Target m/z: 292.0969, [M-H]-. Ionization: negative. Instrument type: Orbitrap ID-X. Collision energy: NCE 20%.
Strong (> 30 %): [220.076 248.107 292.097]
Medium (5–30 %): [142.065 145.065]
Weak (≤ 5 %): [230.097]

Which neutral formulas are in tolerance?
C12H16N5O2P (+0.1 ppm), C7H17F2N3O7 (+2.5 ppm), C16H17F2NS (-2.7 ppm), C11H20FN3OS2 (+3.4 ppm), C18H15NO3 (-3.5 ppm); 19 CHNOPSFCl formulas within 5 ppm
Anyone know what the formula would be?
C18H15NO3
Top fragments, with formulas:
248.107 C17H14NO-, 220.076 C15H10NO-, 142.065 C10H8N-
Functional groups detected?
carboxylic acid, benzene ring
Common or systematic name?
oxaprozin
In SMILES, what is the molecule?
O=C(O)CCc1nc(-c2ccccc2)c(-c2ccccc2)o1
